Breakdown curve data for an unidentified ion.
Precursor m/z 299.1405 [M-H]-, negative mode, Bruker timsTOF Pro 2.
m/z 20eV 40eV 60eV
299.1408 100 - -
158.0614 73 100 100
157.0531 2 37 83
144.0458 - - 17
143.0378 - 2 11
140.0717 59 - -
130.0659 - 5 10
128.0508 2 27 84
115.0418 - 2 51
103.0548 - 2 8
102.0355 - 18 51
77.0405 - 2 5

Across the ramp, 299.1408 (C17H19N2O3-) is the base peak at the low end and 158.0614 (C10H8NO-) at the high end.
- Key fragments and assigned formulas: 158.0614 C10H8NO-, 157.0531 C10H7NO-, 144.0458 C9H6NO-, 143.0378 C9H5NO-, 140.0717 C7H10NO2-, 128.0508 C9H6N-
- What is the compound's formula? C17H20N2O3
- Report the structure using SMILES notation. OC1(CNC(=O)c2cc(=O)c3ccccc3n2C)CCCC1
